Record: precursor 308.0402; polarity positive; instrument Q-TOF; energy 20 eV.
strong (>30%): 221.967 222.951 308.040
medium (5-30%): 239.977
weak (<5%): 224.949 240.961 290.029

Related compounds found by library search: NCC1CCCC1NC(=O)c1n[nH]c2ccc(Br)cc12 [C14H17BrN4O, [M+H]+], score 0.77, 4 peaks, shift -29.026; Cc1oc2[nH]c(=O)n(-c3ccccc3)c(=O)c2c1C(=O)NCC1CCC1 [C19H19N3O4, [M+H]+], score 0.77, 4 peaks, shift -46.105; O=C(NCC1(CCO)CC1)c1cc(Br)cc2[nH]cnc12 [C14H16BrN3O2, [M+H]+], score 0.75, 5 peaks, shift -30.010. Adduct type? [M+H]+. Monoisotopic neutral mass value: 307.0320. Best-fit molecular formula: C13H14BrN3O. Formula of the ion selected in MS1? C13H15BrN3O+. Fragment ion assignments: 290.029 C13H13BrN3+, 239.977 C8H7BrN3O+, 222.951 C8H4BrN2O+, 221.967 C8H5BrN3+. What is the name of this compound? 6-bromo-N-(cyclobutylmethyl)-1H-1,3-benzodiazole-4-carboxamide. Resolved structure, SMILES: O=C(NCC1CCC1)c1cc(Br)cc2[nH]cnc12.
